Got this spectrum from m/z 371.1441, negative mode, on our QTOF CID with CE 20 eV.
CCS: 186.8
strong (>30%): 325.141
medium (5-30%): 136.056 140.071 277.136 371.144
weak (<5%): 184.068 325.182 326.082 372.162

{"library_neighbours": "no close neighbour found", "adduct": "[M+HCOO]-", "candidate_formulas": "C16H23FN2O2S (-1.6 ppm), C11H18N8O4 (+2.4 ppm), C13H24F2N2O3S (-5.1 ppm), C11H18F4N6O (-5.9 ppm); 45 CHNOPSFCl formulas within 10 ppm", "formula": "C16H23FN2O2S", "smiles": "CSCc1cc(F)ccc1CNC(=O)NCC1CCC(O)C1"}
